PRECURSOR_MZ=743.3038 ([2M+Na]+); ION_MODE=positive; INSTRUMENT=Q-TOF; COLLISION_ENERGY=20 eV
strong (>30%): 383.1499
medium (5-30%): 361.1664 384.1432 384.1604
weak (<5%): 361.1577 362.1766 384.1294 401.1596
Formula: C21H20N4O2
